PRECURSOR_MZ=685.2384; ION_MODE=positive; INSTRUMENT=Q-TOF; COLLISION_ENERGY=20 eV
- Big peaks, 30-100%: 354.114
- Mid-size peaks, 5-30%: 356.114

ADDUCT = [2M+Na]+
FORMULA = C18H21NO3S
RDBE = 9
